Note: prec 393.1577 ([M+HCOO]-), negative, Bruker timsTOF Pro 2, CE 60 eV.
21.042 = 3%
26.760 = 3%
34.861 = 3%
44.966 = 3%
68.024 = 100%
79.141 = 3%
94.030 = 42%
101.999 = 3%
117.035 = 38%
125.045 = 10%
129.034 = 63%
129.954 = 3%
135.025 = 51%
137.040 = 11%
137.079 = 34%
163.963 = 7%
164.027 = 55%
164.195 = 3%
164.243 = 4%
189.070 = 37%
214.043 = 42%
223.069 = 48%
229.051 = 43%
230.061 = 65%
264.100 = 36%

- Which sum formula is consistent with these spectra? C17H21FN4O3
- what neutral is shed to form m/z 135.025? C10H18N4O4
- Name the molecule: 3-(3-fluoro-4-methoxyphenyl)-1-{3-hydroxy-3-[(1H-1,2,3-triazol-1-yl)methyl]pyrrolidin-1-yl}propan-1-one
- Output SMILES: C(CC(=O)N1CCC(O)(Cn2ccnn2)C1)c1ccc(OC)c(F)c1
